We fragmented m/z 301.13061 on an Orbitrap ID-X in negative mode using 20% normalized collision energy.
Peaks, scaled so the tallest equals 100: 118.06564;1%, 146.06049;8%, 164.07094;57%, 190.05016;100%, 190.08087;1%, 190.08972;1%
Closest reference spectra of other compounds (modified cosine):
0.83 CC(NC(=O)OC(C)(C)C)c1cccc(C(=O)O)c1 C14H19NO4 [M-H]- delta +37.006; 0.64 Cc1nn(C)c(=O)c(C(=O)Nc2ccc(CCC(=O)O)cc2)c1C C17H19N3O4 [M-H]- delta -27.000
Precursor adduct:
[M-H]-
Formulas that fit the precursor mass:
C15H18N4O3 (0.0 ppm), C12H22ClF3N2O (+2.0 ppm), C8H24ClN6O2P (-2.7 ppm); 16 CHNOPSFCl formulas within 5 ppm
Assigned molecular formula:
C15H18N4O3
What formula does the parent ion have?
C15H17N4O3-
Determine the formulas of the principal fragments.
190.05016 C10H8NO3-, 164.07094 C9H10NO2-, 146.06049 C9H8NO-
Key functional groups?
carboxylic acid, urea, benzene ring, pyrazole
Putative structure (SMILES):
CCn1ccc(NC(=O)Nc2cccc(CCC(=O)O)c2)n1
